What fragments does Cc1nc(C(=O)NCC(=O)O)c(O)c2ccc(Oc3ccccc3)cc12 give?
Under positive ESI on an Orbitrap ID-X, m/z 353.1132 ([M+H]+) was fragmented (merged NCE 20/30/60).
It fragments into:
mz 195.0802 y 55, mz 222.0911 y 75 ann C15H12NO+, mz 250.0860 y 14 ann C16H12NO2+, mz 252.1017 y 21 ann C16H14NO2+, mz 268.0966 y 52, mz 278.0815 y 13 ann C17H12NO3+, mz 296.0917 y 100, mz 353.1129 y 31 ann C19H17N2O5+
